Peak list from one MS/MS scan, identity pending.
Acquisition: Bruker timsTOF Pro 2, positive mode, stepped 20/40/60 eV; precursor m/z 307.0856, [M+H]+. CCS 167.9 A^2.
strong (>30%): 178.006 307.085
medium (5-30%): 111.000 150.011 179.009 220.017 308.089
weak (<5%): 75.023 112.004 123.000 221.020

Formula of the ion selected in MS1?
C15H16ClN2O3+
Label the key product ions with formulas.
220.017 C11H7ClNO2+, 178.006 C9H5ClNO+, 111.000 C6H4Cl+
Which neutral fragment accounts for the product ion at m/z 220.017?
C4H9NO
Formula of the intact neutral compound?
C15H15ClN2O3
Functional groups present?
amide, alcohol, benzene ring, aryl chloride
Write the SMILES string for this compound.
Cc1onc(-c2cccc(Cl)c2)c1C(=O)N1CC(C)(O)C1
